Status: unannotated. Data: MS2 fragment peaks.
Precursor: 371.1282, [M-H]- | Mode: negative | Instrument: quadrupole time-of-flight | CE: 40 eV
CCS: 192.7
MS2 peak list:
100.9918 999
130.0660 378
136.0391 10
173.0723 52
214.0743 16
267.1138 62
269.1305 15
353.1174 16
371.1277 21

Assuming [M-H]-, subtracting the adduct gives 371.1282 + 1.0073 = 372.1355 Da for the neutral.
At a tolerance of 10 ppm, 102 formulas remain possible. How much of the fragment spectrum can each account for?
C19H21ClN4O2 +0.5 ppm, 100%
C14H18F2N6O4 -0.8 ppm, 100%
C18H21N4O3P +0.9 ppm, 100%
C17H17FN6O3 +2.3 ppm, 100%
On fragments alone C19H21ClN4O2 and C14H18F2N6O4 are a draw. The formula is C19H21ClN4O2 (+0.5 ppm, RDBE 11).
The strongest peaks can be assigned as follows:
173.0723 C10H9N2O-, loss of C9H11ClN2O
130.0660 C9H8N-, loss of C10H12ClN3O2
100.9918 C3H2ClN2-, loss of C16H18N2O2
Explained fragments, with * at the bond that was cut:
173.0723 *NC(=O)c1c(C)cc(C#N)cc1C
130.0660 *c1c(C)cc(C#N)cc1C
100.9918 *n1cc(Cl)cn1
The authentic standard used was rac-N-[(1R,2R)-4-[(4-chloro-1H-pyrazol-1-yl)methyl]-2-hydroxycyclopentyl]-4-cyano-2,6-dimethylbenzamide, C19H21ClN4O2, SMILES Cc1cc(C#N)cc(C)c1C(=O)NC1CC(Cn2cc(Cl)cn2)CC1O.
